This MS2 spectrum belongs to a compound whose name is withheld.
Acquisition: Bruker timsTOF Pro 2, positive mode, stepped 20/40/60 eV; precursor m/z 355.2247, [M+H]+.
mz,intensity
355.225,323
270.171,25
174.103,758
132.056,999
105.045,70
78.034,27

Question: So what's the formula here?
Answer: C19H26N6O
Question: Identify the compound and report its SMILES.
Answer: CCn1ccnc1C1OCCC1NCc1cnc2c(cnn2C(C)C)c1
